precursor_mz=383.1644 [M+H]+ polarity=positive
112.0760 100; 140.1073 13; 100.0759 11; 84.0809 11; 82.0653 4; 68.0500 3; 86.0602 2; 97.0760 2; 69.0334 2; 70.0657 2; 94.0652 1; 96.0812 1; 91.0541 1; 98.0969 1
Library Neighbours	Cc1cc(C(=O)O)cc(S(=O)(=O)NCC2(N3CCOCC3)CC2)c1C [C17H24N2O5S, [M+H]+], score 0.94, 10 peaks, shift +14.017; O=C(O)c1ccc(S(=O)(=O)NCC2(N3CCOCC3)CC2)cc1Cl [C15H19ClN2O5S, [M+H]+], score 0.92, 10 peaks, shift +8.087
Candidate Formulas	C11H26N8O3S2 (+0.5 ppm), C16H31O6PS (-2.0 ppm), C18H26N2O5S (+2.3 ppm), C16H23FN6O2S (-4.2 ppm); 101 CHNOPSFCl formulas within 10 ppm
Formula	C18H26N2O5S
Fragments	140.1073 C8H14NO+; 112.0760 C6H10NO+; 100.0759 C5H10NO+
Diagnostic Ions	100.0759 = methylene-morpholinium
Smiles	C1(CNS(=O)(=O)c2cc(C(=O)O)ccc2C(C)C)(N2CCOCC2)CC1
Name	3-({[1-(morpholin-4-yl)cyclopropyl]methyl}sulfamoyl)-4-(propan-2-yl)benzoic acid
Instrument	Bruker timsTOF Pro 2
Collision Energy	60 eV
Ccs	187.9
